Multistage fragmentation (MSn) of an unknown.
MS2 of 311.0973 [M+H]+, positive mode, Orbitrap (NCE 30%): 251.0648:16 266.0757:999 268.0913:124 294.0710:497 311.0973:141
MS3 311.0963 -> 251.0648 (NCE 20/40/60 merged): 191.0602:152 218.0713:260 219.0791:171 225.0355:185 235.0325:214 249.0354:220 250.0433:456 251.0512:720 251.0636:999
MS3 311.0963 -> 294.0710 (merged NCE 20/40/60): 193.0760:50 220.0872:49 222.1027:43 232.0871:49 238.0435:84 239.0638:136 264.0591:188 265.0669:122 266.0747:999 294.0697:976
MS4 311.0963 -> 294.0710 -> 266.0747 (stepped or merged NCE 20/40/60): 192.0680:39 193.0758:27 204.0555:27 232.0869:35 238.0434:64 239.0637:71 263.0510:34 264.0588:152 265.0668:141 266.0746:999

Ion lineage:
C16H15N4OS+ -(CH4N2O)-> C15H11N2S+
C16H15N4OS+ -(H3N)-> C16H12N3OS+ -(CO)-> C15H12N3S+
- Determine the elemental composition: C16H14N4OS
- Structure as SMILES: N#Cc1c(SCC(N)=O)nc2c(c1-c1cccnc1)CCC2
